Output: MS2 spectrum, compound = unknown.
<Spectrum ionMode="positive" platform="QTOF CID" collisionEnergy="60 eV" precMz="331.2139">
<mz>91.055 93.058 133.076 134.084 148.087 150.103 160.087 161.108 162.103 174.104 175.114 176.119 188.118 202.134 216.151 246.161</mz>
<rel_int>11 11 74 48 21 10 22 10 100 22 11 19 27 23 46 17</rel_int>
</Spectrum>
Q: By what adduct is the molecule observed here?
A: [M+H]+
Q: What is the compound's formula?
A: C18H26N4O2
Q: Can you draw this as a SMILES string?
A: C1CC1c1nc(C)cc(N2CCC(C3OCCC3C(N)=O)CC2)n1
